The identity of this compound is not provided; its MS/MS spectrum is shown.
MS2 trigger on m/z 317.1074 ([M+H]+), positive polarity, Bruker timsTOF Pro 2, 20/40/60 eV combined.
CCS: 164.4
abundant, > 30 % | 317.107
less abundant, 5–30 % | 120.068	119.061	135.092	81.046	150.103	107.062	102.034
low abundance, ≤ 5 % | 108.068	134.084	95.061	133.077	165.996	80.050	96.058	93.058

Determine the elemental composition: C15H16N4O2S. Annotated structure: N#Cc1ccccc1S(=O)(=O)N1CCCC(c2ccn[nH]2)C1.
